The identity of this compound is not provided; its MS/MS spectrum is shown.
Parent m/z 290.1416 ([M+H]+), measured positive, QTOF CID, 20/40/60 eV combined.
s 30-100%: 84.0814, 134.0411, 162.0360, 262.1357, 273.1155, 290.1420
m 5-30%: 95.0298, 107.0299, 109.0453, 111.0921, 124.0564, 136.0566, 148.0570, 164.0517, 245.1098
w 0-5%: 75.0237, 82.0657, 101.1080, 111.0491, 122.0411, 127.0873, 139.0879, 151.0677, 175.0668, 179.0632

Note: [M+H]+ assumed; M = 290.1416 - 1.0073 = 289.1343 Da.
The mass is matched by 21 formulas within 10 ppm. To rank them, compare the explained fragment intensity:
C14H16FN5O +1.5 ppm, 100%
C6H18ClF2N9 +0.5 ppm, 81%
C17H15N5 +5.5 ppm, 72%
C9H16F5N5 +6.0 ppm, 72%
C9H19N7O2S +7.7 ppm, 68%
The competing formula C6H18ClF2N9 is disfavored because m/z 127.0873, explained by C14H16FN5O as C6H11N2O+, is not a subformula ion of it.
The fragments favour C14H16FN5O (+1.5 ppm; RDBE 9).
Assigned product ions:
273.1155 C14H14FN4O+, loss of ammonia (H3N)
127.0873 C6H11N2O+, loss of C8H6FN3
111.0921 C6H11N2+, loss of C8H6FN3O
109.0453 C7H6F+, loss of C7H11N5O; fluorobenzyl
95.0298 C6H4F+, loss of C8H13N5O
84.0814 C5H10N+, loss of C9H7FN4O
82.0657 C5H8N+, loss of C9H9FN4O
Possible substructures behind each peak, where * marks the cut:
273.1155 *CC1CCCN1C(=O)c1cn(-c2ccc(F)cc2)nn1
127.0873 *C(=O)N1CCCC1CN
95.0298 *c1ccc(F)cc1
82.0657 *CC1CCCN1*
Our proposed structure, NCC1CCCN1C(=O)c1cn(-c2ccc(F)cc2)nn1, matches the formula C14H16FN5O.
